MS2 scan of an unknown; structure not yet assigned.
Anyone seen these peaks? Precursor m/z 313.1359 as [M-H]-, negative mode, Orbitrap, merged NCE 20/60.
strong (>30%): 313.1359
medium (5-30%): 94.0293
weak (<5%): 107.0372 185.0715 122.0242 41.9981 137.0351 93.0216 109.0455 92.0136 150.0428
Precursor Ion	C18H18FN2O2-
Fragments	94.0293 C5H4NO-
Formula	C18H19FN2O2
Rdbe	10
Groups	amide, benzene ring, pyridine, piperidine, aryl fluoride
Smiles	O=C(c1ccc[nH]c1=O)N1CCC(Cc2ccc(F)cc2)CC1
